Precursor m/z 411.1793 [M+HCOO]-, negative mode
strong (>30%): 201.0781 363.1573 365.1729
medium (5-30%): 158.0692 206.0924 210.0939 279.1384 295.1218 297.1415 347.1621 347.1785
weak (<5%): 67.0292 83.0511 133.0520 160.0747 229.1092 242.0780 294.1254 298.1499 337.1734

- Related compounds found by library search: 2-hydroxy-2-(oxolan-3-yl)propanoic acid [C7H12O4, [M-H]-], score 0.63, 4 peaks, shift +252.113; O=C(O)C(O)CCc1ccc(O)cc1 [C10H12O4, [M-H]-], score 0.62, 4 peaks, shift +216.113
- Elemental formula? C19H22N6O2
- Structural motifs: amide, alcohol, benzene ring, pyrazole
- Name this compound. rac-N-[(1R,2R)-2-hydroxy-4-[(1H-pyrazol-1-yl)methyl]cyclopentyl]-4-[(1H-1,2,3-triazol-1-yl)methyl]benzamide
- Compound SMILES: n1nccn1Cc1ccc(C(=O)NC2CC(Cn3cccn3)CC2O)cc1
- MS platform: Bruker timsTOF Pro 2
- CE: 40 eV
- CCS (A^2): 206.6
